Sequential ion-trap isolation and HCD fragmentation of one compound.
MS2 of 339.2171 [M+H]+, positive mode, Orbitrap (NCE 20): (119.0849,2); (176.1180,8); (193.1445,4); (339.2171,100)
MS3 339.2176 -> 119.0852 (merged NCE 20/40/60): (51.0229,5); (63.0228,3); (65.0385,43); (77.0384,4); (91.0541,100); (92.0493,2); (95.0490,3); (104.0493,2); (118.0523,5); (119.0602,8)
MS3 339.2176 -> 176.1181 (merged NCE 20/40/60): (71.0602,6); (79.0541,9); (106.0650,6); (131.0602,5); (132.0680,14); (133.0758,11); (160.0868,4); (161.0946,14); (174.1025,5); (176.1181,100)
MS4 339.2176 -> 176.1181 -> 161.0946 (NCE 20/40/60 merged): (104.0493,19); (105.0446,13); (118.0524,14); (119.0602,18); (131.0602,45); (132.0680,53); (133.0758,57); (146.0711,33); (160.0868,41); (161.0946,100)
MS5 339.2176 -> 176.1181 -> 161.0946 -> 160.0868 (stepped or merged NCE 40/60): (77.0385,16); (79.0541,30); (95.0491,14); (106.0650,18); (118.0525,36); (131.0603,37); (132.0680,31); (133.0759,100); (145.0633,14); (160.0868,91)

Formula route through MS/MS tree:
C20H27N4O+ -(C11H16N4O)-> C9H11+
C20H27N4O+ -(C10H13NO)-> C10H14N3+ -(CH3)-> C9H11N3+ -(H)-> C9H10N3+
Q: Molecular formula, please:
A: C20H26N4O
Q: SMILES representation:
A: CCC(C(=O)NC1CCc2nc(N(C)C)ncc2C1)c1ccccc1
